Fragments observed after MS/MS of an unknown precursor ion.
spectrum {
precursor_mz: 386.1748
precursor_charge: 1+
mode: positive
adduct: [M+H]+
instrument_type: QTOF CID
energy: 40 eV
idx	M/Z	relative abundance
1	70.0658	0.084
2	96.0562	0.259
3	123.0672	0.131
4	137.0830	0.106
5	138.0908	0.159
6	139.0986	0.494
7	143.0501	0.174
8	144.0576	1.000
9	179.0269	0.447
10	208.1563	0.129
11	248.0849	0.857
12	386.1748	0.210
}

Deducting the [M+H]+ adduct from the precursor gives 386.1748 - 1.0073 = 385.1675 Da.
Elemental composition C20H24ClN5O (+1.5 ppm, RDBE 11), picked from 82 formulas within 10 ppm.
Interpreting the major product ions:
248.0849 C14H15ClNO+, loss of C6H10N4
208.1563 C10H18N5+, loss of C10H7ClO
179.0269 C10H8ClO+, loss of C10H17N5
143.0501 C10H7O+, loss of C10H18ClN5
139.0986 C6H11N4+, loss of C14H14ClNO
138.0908 C8H12NO+, loss of C12H13ClN4
137.0830 C6H9N4+, loss of C14H16ClNO
123.0672 C5H7N4+, loss of C15H18ClNO
96.0562 C4H6N3+, loss of C16H19ClN2O
These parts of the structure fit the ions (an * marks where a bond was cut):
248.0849 *C1CCN(C(=O)C2CC2c2ccc(Cl)cc2)C1
208.1563 *N1CCC(N(C)Cc2nccc(N)n2)C1
179.0269 *C(=O)C1CC1c1ccc(Cl)cc1
143.0501 *C(=O)C1CC1c1ccc(*)cc1
Output: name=2-[({1-[2-(4-chlorophenyl)cyclopropanecarbonyl]pyrrolidin-3-yl}(methyl)amino)methyl]pyrimidin-4-amine; formula=C20H24ClN5O; smiles=CN(Cc1nccc(N)n1)C1CCN(C(=O)C2CC2c2ccc(Cl)cc2)C1
Configuration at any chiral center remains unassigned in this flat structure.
